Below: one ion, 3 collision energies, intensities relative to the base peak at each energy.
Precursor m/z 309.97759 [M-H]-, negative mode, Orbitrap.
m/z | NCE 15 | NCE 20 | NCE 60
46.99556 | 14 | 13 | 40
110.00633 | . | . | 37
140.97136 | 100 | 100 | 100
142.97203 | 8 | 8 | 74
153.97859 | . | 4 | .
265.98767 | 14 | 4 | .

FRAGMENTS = 265.98767 C12H9ClNS2-; 142.97203 C6H4ClS-; 140.97136 C5H3NS2-; 110.00633 C5H4NS-; 46.99556 CH3S-
FORMULA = C13H10ClNO2S2
SMILES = O=C(O)CSc1cccnc1Sc1ccc(Cl)cc1
